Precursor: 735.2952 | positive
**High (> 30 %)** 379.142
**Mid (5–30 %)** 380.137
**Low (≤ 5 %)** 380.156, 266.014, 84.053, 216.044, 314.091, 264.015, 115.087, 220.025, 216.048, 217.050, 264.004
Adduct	[2M+Na]+
Formula	C15H24N4O4S
Groups	lactam, sulfonamide, pyrazole
Smiles	O=C1C(NS(=O)(=O)CC2CCOC2)CCCN1c1ccnn1CC
Instrument	Bruker timsTOF Pro 2
Collision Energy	60 eV
Ccs	255.8
